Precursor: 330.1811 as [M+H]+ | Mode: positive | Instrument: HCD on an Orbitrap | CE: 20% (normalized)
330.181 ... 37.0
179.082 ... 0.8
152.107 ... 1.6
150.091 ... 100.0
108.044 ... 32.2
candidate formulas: C18H23N3O3 (-0.4 ppm), C11H29ClN5O2P (-2.8 ppm), C12H29Cl2N5O (-3.3 ppm), C13H23F4N3O2 (+3.6 ppm); 17 CHNOPSFCl formulas within 5 ppm
formula: C18H23N3O3
fragments: 150.091 C9H12NO+; 108.044 C6H6NO+
smiles: CCCOc1ccc(CN2CCC(NC(=O)c3ccoc3)C2)cn1
name: N-{1-[(6-PROPOXYPYRIDIN-3-YL)METHYL]PYRROLIDIN-3-YL}FURAN-3-CARBOXAMIDE
